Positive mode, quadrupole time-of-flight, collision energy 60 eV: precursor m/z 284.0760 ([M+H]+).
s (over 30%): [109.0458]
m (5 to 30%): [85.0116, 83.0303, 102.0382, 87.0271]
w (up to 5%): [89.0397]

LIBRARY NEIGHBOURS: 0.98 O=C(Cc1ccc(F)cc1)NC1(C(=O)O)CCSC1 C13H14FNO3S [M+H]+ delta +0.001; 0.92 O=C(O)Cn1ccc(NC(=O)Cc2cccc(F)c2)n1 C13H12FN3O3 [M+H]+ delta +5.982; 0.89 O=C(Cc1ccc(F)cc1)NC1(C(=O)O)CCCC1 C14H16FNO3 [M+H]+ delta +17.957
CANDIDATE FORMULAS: C13H14FNO3S (+3.1 ppm), C13H17NO2S2 (-4.8 ppm), C14H7F2N5 (+6.3 ppm), C16H13NO2S (+7.1 ppm); 33 CHNOPSFCl formulas within 10 ppm
FORMULA: C13H14FNO3S
FRAGMENTS: 109.0458 C7H6F+; 102.0382 C4H8NS+; 87.0271 C4H7S+
DIAGNOSTIC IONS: 109.0458 = fluorobenzyl
SMILES: N(C(=O)Cc1ccccc1F)C1(C(=O)O)CCSC1
